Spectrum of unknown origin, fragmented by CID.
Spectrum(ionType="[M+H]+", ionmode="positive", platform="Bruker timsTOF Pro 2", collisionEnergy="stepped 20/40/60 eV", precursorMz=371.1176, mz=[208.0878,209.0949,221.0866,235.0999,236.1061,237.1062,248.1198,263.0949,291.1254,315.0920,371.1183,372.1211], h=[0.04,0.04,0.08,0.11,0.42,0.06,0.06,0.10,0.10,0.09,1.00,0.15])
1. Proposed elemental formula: C18H18N4O3S
2. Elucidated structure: CCC(=O)Nc1ccc(Nc2ncnc3ccc(S(C)(=O)=O)cc23)cc1
3. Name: N-{4-[(6-methanesulfonylquinazolin-4-yl)amino]phenyl}propanamide
